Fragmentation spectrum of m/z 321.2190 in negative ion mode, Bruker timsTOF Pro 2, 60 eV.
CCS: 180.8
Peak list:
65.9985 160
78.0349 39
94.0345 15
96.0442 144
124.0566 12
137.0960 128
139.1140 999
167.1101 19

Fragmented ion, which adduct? [M-H]-. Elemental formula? C18H30N2O3. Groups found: amide; alcohol; long alkyl chain. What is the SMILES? Cc1noc(C)c1C(C)(C)NC(=O)C(O)C1CCCCCCC1.
